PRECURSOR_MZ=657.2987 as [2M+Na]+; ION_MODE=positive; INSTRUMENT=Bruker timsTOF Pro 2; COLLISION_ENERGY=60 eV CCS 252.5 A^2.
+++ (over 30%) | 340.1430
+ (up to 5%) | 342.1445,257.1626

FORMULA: C17H20FN3O2
FRAGMENTS: 340.1430 C17H20FN3NaO2+
